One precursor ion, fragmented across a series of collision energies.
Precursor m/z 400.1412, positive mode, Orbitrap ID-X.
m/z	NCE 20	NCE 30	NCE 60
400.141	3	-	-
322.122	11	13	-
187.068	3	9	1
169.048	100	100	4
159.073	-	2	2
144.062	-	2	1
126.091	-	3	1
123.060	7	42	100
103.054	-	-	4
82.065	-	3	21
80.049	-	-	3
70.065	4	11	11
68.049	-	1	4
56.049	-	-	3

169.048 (C9H10FS+) dominates at low energy and 123.060 (C8H8F+) at high energy.
So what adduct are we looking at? [M+H]+. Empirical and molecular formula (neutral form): C17H20F3N5OS. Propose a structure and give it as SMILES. CSCc1cc(F)ccc1CNC(=O)c1nnn(C2CCNC2)c1C(F)F.
